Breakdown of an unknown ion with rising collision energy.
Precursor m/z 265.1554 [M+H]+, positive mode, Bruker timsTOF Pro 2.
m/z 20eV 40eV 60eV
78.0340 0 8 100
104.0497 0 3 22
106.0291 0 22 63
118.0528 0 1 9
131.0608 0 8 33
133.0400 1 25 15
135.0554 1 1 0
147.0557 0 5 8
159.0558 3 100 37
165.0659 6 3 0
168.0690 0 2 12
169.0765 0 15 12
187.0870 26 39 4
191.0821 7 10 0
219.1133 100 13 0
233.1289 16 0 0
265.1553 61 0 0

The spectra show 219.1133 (C12H15N2O2+) as the strongest signal at low energy, with 78.0340 (C5H4N+) taking its place at high energy.
{"formula": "C14H20N2O3", "smiles": "CCOC1CCCN(c2ncccc2C(=O)OC)C1", "name": "methyl 2-(3-ethoxypiperidin-1-yl)pyridine-3-carboxylate"}
